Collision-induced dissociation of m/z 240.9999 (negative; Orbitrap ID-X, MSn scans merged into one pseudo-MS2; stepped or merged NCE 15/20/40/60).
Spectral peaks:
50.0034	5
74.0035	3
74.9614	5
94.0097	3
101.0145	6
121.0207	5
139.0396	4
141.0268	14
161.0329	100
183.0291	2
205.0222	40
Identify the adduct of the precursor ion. [M+Cl]-
Exact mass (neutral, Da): 206.0303
Report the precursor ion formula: C7H5ClF3N2O2-
What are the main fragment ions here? 205.0222 C7H4F3N2O2-, 161.0329 C6H4F3N2-, 141.0268 C6H3F2N2-, 121.0207 C6H2FN2-, 101.0145 C6HN2-
Composition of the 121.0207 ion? C6H2FN2-
What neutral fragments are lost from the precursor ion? ClH (hydrogen chloride) to 205.0222
Give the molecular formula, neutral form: C7H5F3N2O2
Anyone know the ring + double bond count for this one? 5
Functional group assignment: carboxylic acid, pyridine, trifluoromethyl
Proposed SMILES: Nc1ccc(C(F)(F)F)nc1C(=O)O
